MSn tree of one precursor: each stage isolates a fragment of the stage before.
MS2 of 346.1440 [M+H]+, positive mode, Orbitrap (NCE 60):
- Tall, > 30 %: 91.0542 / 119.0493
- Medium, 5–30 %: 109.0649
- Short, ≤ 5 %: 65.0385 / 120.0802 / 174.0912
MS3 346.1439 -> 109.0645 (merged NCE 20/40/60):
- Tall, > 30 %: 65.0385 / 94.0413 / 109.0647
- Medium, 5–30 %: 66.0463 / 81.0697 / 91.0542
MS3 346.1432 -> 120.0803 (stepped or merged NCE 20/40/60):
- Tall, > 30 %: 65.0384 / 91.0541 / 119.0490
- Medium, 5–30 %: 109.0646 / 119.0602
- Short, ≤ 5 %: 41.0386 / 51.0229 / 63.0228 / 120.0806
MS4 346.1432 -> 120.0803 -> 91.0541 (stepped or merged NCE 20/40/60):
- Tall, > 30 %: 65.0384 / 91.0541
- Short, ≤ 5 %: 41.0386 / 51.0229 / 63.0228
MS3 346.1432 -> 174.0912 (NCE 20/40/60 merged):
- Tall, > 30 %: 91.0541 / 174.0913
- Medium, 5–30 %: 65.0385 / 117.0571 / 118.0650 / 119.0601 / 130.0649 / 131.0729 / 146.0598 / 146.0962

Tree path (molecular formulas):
C22H20NO3+ -(C15H11NO2)-> C7H9O+
FORMULA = C22H19NO3
SMILES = Cc1cccc(C(=O)Nc2cccc(OC(=O)c3cccc(C)c3)c2)c1
